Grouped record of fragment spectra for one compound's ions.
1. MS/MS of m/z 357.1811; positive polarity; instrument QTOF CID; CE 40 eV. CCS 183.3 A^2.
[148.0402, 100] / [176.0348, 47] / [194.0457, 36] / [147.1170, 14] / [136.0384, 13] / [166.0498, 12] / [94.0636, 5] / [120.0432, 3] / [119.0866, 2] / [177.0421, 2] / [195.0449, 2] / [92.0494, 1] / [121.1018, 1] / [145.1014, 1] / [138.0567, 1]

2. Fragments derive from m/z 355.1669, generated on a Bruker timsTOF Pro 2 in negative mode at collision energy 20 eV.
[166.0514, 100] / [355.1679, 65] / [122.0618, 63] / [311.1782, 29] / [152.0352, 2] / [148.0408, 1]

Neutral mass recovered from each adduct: 356.1738 from 357.1811 as [M+H]+, 356.1742 from 355.1669 as [M-H]-.
Question: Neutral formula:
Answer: C20H24N2O4
Question: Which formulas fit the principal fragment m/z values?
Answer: from the [M-H]- precursor, 311.1782 C19H23N2O2-; 166.0514 C8H8NO3-; 122.0618 C7H8NO-
Question: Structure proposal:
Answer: Cc1cc(C)c(CCNC(=O)COC(=O)c2ccc(C)[nH]c2=O)c(C)c1
Question: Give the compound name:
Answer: {[2-(2,4,6-trimethylphenyl)ethyl]carbamoyl}methyl 6-methyl-2-oxo-1,2-dihydropyridine-3-carboxylate
